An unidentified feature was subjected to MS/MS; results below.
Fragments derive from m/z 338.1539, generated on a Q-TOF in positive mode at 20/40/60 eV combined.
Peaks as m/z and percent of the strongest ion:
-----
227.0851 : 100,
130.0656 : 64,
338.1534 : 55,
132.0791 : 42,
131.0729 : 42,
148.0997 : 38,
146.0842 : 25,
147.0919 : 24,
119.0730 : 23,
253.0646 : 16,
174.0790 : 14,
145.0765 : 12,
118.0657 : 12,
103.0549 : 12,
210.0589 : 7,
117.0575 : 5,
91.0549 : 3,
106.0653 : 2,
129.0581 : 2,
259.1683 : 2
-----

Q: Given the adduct [M+H]+, what is the neutral mass? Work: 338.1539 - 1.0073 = 337.1466 Da.
47 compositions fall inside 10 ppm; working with C16H23N3O3S (+1.8 ppm; RDBE 7).
Reading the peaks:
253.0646 C11H13N2O3S+, loss of C5H11N
227.0851 C10H15N2O2S+, loss of C6H9NO
148.0997 C9H12N2+, loss of C7H12NO3S
147.0919 C9H11N2+, loss of C7H13NO3S
146.0842 C9H10N2+, loss of C7H14NO3S
132.0791 C9H10N+, loss of C7H14N2O3S
131.0729 C9H9N+, loss of C7H15N2O3S
130.0656 C9H8N+, loss of C7H16N2O3S
119.0730 C8H9N+, loss of C8H15N2O3S
Candidate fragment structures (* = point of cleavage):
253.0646 *C(=O)N1CCc2c(cccc2NS(C)(=O)=O)C1
227.0851 *N1CCc2c(cccc2NS(C)(=O)=O)C1
148.0997 *Nc1cccc2c1CCN(*)C2
147.0919 *Nc1cccc2c1CCN(*)C2
The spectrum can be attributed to N-(cyclobutylmethyl)-5-methanesulfonamido-1,2,3,4-tetrahydroisoquinoline-2-carboxamide, C16H23N3O3S, CS(=O)(=O)Nc1cccc2c1CCN(C(=O)NCC1CCC1)C2.
